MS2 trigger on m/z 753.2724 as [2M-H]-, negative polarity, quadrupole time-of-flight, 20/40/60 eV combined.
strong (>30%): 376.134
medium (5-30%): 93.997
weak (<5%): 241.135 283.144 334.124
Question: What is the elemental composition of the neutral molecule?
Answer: C18H23N3O4S
Question: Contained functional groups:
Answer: amide, sulfonamide, pyridine, furan
Question: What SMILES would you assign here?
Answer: CNS(=O)(=O)c1cc(C(=O)N2CCCCCC2c2ccncc2)c(C)o1
